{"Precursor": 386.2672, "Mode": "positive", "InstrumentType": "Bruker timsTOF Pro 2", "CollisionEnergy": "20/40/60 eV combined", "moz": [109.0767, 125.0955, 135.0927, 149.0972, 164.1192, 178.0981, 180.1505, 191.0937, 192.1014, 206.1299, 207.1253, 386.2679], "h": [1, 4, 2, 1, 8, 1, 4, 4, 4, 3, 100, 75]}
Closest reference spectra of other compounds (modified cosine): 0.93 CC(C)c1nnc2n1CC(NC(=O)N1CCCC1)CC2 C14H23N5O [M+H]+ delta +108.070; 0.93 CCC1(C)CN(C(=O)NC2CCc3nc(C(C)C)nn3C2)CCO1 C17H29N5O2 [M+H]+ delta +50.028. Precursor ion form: [M+H]+. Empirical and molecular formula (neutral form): C20H31N7O. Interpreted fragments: 207.1253 C10H15N4O+; 191.0937 C9H11N4O+; 180.1505 C10H18N3+; 164.1192 C9H14N3+. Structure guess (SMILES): c1(C(C)C)nnc2n1CC(NC(=O)N1CCC(c3ccnn3CC)CC1)CC2.
